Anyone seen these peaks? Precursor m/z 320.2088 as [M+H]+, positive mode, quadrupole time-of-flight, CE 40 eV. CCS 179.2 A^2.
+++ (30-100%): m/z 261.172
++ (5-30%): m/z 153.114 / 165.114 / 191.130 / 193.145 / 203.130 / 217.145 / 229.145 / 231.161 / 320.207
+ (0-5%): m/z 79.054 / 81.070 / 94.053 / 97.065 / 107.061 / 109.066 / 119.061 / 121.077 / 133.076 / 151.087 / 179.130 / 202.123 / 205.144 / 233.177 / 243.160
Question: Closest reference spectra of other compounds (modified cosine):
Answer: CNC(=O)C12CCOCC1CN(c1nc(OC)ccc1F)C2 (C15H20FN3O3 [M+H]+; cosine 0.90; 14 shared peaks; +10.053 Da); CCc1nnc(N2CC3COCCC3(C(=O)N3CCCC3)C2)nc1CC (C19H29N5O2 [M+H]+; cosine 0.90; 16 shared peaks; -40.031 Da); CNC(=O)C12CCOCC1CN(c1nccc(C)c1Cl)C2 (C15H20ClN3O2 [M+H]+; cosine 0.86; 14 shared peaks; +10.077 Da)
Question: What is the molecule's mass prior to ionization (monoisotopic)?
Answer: 319.2008
Question: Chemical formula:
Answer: C16H25N5O2
Question: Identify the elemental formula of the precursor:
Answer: C16H26N5O2+
Question: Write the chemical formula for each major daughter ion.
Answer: 261.172 C14H21N4O+; 217.145 C12H17N4+; 191.130 C10H15N4+; 165.114 C8H13N4+; 153.114 C7H13N4+
Question: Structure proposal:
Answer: CCc1nnc(N2CC3COCCC3(C(=O)NC)C2)nc1CC
